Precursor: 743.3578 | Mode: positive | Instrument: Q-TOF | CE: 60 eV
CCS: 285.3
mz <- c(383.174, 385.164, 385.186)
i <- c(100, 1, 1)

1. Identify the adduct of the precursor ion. [2M+Na]+
2. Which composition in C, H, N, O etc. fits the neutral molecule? C23H24N2O2
3. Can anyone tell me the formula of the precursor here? C46H48N4NaO4+
